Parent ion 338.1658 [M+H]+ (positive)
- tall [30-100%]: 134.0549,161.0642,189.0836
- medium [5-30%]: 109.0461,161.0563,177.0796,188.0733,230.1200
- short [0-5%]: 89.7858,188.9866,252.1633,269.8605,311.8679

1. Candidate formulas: C20H20FN3O (-1.5 ppm), C14H22F3N3O3 (-8.3 ppm), C16H24N3O3P (+8.9 ppm); 37 CHNOPSFCl formulas within 10 ppm
2. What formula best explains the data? C20H20FN3O
3. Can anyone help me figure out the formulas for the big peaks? 189.0836 C11H10FN2+, 161.0642 C10H8FN+, 109.0461 C7H6F+
4. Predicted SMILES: Cc1cc(N2CCC(OCc3ccncc3)C2)c2cc(F)ccc2n1
5. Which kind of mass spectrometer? Bruker timsTOF Pro 2
6. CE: 60 eV
7. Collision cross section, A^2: 170.2
